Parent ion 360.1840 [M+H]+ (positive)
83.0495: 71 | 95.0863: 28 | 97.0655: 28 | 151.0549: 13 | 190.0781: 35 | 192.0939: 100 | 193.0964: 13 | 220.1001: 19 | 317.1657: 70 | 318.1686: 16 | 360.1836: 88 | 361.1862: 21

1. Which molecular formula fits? C18H22FN5O2
2. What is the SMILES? CC(C(=O)Nc1cc(-n2nnnc2C2CC2)ccc1F)C1CCOCC1
3. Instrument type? Bruker timsTOF Pro 2
4. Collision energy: 20/40/60 eV combined
5. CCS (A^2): 192.3
